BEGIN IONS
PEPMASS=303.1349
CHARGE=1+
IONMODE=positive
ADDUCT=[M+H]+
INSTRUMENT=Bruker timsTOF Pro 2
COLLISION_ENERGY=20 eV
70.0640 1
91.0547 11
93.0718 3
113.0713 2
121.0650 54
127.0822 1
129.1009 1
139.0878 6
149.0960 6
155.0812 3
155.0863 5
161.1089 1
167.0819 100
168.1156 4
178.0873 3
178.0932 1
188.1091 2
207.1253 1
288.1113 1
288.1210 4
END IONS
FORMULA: C16H18N2O4
GROUPS: amide; imide; benzene ring
NAME: N-cyclopropyl-N-(2,5-dioxopyrrolidin-3-yl)-2-(3-methylphenoxy)acetamide
SMILES: Cc1cccc(OCC(=O)N(C2CC2)C2CC(=O)NC2=O)c1
